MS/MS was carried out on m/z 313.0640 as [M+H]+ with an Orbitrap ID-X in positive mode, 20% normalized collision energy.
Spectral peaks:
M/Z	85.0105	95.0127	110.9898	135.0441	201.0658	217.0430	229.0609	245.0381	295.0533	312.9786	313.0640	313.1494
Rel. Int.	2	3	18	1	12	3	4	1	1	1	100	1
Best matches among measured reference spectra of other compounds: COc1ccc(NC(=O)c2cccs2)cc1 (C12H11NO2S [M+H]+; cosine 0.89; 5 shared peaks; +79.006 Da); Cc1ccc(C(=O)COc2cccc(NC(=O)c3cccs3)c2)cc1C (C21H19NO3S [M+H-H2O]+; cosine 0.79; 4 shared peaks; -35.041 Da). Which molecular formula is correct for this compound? C16H12N2O3S. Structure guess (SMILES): O=C(Nc1ccc(NC(=O)c2cccs2)cc1)c1ccco1.
